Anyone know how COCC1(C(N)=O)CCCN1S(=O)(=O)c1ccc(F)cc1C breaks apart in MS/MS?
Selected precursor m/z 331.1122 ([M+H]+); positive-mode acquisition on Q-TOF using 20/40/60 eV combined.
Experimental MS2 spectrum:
# LARGE, >30%
109.045, 141.103, 286.091
# MEDIUM, 5-30%
83.029, 109.076, 112.076, 114.092, 173.007
